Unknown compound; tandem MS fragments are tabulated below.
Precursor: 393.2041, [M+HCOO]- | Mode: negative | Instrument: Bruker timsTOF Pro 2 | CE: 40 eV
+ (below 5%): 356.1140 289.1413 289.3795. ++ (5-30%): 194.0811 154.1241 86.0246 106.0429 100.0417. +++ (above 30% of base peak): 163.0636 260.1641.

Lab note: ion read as [M+HCOO]-, so M = 393.2041 - 44.9982 = 348.2059 Da.
formula_candidates=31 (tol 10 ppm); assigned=C19H28N2O4; error=+2.8 ppm; rdbe=7
Major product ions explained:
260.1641 C16H22NO2-, loss of C4H7NO4
194.0811 C10H12NO3-, loss of C10H17NO3
163.0636 C9H9NO2-, loss of C11H20NO4
154.1241 C9H16NO-, loss of C11H13NO5
86.0246 C3H4NO2-, loss of C17H25NO4
Which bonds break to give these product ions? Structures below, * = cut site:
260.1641 *Cc1ccc(OCC(=O)NC2CCC(C)CC2)cc1
194.0811 *Oc1ccc(CC(=O)NCCO)cc1
154.1241 *CC(=O)NC1CCC(C)CC1
86.0246 *C(=O)NCCO
Match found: C19H28N2O4 / CC1CCC(NC(=O)COc2ccc(CC(=O)NCCO)cc2)CC1
